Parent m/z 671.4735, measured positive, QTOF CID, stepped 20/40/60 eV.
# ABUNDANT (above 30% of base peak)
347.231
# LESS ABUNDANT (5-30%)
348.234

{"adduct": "[2M+Na]+", "formula": "C18H32N2O3", "precursor_ion": "C36H64N4NaO6+"}
